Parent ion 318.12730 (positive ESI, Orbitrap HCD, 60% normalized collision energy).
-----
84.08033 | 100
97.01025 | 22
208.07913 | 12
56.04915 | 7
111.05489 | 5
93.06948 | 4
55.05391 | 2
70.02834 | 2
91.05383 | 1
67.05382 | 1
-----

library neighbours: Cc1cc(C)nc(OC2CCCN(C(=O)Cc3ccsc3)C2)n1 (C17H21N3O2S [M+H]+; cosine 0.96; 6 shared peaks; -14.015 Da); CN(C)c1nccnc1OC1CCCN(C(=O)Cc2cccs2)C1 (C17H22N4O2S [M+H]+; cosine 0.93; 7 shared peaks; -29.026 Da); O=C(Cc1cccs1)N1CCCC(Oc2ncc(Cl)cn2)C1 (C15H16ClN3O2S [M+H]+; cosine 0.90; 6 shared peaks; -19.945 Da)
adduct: [M+H]+
neutral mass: 317.1198
candidate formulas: C10H18F3N3O5 (+0.5 ppm), C16H19N3O2S (+0.7 ppm), C11H22F2NO5P (-1.1 ppm), C8H23N5O4S2 (+2.8 ppm), C13H20FN3O3S (-2.9 ppm); 24 CHNOPSFCl formulas within 5 ppm
formula: C16H19N3O2S
diagnostic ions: 84.08033 = tetrahydropyridinium (piperidine type)
groups: amide, piperidine, thiophene, pyrimidine
smiles: Cc1nccc(OC2CCCN(C(=O)Cc3ccsc3)C2)n1
